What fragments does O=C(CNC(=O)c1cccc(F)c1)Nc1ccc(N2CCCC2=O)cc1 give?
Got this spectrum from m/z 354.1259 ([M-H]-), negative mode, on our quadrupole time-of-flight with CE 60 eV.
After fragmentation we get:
**big peaks [> 30 %]** 95.0308 / 175.0880
**mid-size peaks [5–30 %]** 75.0243 / 106.0537 / 114.0348 / 133.0401 / 133.0772 / 134.0407
**small peaks [≤ 5 %]** 119.0616 / 146.0499 / 147.0572 / 149.0282 / 178.0343
Collision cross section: 194.8
